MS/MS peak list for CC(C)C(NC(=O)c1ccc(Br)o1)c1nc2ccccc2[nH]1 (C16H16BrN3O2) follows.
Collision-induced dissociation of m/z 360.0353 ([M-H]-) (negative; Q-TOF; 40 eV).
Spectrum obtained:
78.919 36
95.061 7
117.046 4
171.093 100
186.104 7
214.096 6
CCS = 190.6
